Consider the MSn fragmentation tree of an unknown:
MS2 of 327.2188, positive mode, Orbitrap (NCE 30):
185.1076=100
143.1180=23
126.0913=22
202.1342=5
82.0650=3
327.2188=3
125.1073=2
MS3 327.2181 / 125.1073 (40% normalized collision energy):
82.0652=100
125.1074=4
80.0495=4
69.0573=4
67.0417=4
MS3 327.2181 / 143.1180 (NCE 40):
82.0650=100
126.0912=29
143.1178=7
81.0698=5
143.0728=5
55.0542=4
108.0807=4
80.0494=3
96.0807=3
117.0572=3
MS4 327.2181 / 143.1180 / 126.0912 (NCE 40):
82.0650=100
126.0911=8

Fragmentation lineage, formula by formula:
C19H27N4O+, minus C12H14N2O gives C7H13N2+
C19H27N4O+, minus C12H12N2 gives C7H15N2O+, minus H3N gives C7H12NO+
- Precursor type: [M+H]+
- Assigned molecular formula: C19H26N4O
- 2D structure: c1cccc(-c2cnc(C(CC)NC(=O)CCC3CCNC3)[nH]2)c1
